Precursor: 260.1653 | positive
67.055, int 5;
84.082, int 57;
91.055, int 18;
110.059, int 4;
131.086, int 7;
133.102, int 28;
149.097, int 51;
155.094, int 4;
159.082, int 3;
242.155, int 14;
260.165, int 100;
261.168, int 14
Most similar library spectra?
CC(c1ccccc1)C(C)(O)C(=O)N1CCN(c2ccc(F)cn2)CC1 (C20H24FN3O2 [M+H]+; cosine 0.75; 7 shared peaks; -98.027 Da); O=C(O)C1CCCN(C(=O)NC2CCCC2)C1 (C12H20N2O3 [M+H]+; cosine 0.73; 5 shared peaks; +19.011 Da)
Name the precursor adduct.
[M+H-CH3OH]+
Which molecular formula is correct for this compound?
C17H25NO3
Peak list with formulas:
242.155 C16H20NO+; 149.097 C10H13O+; 133.102 C10H13+; 131.086 C10H11+; 110.059 C6H8NO+; 91.055 C7H7+; 84.082 C5H10N+; 67.055 C5H7+
Substructure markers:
91.055 = benzyl/tropylium
Molecular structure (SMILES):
COC1(CNC(=O)C(C)(O)C(C)c2ccccc2)CCC1
Instrument:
Bruker timsTOF Pro 2
Which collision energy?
20 eV
CCS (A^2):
159.9
